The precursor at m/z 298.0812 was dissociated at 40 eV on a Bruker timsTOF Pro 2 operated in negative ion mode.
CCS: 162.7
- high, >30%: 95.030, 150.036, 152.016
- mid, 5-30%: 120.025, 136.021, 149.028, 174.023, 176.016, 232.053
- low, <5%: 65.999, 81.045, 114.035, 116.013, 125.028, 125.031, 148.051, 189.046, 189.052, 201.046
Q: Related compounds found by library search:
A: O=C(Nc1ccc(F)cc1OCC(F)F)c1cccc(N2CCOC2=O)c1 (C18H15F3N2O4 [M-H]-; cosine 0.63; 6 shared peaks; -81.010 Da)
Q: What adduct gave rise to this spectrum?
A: [M-H]-
Q: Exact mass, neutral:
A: 299.0882
Q: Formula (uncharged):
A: C13H12F3N3O2
Q: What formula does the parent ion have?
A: C13H11F3N3O2-
Q: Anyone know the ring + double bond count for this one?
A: 8
Q: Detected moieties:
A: amide, benzene ring, pyrazole, aryl fluoride
Q: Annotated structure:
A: Cn1cc(C(=O)Nc2ccc(F)cc2OCC(F)F)cn1
